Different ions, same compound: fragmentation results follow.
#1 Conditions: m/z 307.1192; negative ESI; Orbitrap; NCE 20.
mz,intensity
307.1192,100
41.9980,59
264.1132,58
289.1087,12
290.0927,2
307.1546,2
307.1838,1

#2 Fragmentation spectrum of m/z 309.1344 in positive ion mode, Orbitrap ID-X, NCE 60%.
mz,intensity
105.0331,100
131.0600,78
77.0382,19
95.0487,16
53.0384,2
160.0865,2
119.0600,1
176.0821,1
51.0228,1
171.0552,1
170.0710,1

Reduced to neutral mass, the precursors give 308.1265 from 307.1192 as [M-H]-; 308.1271 from 309.1344 as [M+H]+.
Give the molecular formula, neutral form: C17H16N4O2. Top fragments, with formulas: from the [M-H]- precursor, 289.1087 C17H13N4O-; 264.1132 C16H14N3O-; 41.9980 CNO-. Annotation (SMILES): NC(=O)Cn1c(CNC(=O)c2ccccc2)nc2ccccc21.
